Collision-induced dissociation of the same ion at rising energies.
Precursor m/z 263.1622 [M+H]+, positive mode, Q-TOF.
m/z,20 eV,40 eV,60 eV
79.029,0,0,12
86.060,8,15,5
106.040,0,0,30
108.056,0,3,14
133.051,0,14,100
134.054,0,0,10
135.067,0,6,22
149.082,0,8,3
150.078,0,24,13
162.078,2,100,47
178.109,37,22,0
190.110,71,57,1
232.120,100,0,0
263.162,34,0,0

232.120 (C11H14N5O+) is most intense at low collision energy but is overtaken by 133.051 (C6H5N4+) at high collision energy.
Anyone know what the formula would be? C12H18N6O. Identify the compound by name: 3-[ethyl(9-methyl-9H-purin-6-yl)amino]-N-methylpropanamide. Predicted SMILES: CCN(CCC(=O)NC)c1ncnc2c1ncn2C.
